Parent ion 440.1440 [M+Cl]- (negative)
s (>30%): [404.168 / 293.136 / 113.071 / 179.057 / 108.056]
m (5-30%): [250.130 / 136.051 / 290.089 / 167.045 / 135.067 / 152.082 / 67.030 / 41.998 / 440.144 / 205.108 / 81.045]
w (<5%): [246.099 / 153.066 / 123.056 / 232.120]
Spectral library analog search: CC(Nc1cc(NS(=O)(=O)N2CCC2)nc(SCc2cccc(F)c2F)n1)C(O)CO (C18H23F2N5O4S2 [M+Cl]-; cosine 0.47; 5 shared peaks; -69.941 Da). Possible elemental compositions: C19H32ClNO4S (+1.3 ppm), C17H34ClF2NOS2 (+1.9 ppm), C17H31N3O4S2 (-2.5 ppm), C17H23N7O5 (-3.6 ppm), C25H27NO2S (-4.1 ppm); 57 CHNOPSFCl formulas within 5 ppm. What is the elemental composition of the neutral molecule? C17H23N7O5. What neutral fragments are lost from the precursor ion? ClH (hydrogen chloride) to 404.168. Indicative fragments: 41.998 = cyanate. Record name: Taltirelin. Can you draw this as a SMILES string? CN1C(=O)CC(C(=O)NC(Cc2cnc[nH]2)C(=O)N2CCCC2C(N)=O)NC1=O. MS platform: Orbitrap ID-X, MSn scans merged into one pseudo-MS2. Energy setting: NCE 15/20/40/60 merged.
